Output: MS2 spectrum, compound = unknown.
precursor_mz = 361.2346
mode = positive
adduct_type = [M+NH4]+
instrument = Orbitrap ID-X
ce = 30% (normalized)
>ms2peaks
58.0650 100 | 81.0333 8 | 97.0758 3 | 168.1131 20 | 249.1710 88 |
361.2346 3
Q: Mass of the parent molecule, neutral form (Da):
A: 343.2008
Q: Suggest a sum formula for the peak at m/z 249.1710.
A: C13H21N4O+
Q: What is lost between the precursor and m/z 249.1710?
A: C5H8N2O
Q: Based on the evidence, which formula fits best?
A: C18H25N5O2
Q: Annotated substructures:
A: carbamate; pyridine; pyrazole
Q: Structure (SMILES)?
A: c1cnccc1-c1cc(N2CCCN(C(=O)OC(C)(C)C)CC2)n[nH]1
